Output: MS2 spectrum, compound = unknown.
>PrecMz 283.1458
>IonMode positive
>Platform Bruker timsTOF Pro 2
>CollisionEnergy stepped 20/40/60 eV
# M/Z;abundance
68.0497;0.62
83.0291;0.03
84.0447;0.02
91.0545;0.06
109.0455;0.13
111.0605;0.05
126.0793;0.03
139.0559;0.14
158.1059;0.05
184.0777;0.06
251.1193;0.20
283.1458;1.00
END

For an [M+H]+ ion, the uncharged species has mass 283.1458 - 1.0073 = 282.1385 Da.
10 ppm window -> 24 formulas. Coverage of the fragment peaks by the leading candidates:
C7H19FN8OS -0.5 ppm, 72%
C14H19FN2O3 +2.0 ppm, 100%
C8H20FN6O2P +5.6 ppm, 76%
C17H18N2O2 +6.0 ppm, 70%
C7H16F2N8O2 +7.4 ppm, 86%
C14H19FN2O3 was retained as the molecular formula: +2.0 ppm, RDBE 6, best fragment agreement.
Annotated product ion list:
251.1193 C13H16FN2O2+, loss of methanol (CH4O)
184.0777 C9H11FNO2+, loss of C5H9NO
139.0559 C8H8FO+, loss of C6H12N2O2
109.0455 C7H6F+, loss of C7H14N2O3; fluorobenzyl
68.0497 C4H6N+, loss of C10H14FNO3
Matched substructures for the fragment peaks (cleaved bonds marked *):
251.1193 *C1CNCC1NC(=O)COc1cc(C)ccc1F
184.0777 *NC(=O)COc1cc(C)ccc1F
139.0559 *COc1cc(C)ccc1F
109.0455 *c1cc(C)ccc1F
Final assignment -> 2-(2-fluoro-5-methylphenoxy)-N-(4-methoxypyrrolidin-3-yl)acetamide, C14H19FN2O3, COC1CNCC1NC(=O)COc1cc(C)ccc1F
